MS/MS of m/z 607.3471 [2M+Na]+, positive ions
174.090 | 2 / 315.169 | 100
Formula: C16H24N2O3
Precursor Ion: C32H48N4NaO6+
Rdbe: 6
Smiles: CC(NC(=O)NC(CO)Cc1ccccc1)C1CCCO1
Instrument: Bruker timsTOF Pro 2
Collision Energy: stepped 20/40/60 eV
Ccs: 244.7
